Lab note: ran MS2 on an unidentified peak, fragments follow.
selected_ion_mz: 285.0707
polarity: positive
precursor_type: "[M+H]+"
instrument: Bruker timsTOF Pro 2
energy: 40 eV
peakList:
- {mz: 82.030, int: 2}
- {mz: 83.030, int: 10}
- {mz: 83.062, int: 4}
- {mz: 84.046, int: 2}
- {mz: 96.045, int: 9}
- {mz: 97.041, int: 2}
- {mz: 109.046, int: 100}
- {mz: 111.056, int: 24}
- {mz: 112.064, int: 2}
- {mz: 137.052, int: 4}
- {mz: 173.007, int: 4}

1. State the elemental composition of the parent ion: C12H14FN2O3S+
2. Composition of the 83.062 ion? C4H7N2+
3. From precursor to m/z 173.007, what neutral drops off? C5H8N2O
4. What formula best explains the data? C12H13FN2O3S
5. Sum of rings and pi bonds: 7
6. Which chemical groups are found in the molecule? sulfonamide; benzene ring; aryl fluoride
7. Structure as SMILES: c1(C)cc(CNS(=O)(=O)c2cc(C)cc(F)c2)on1
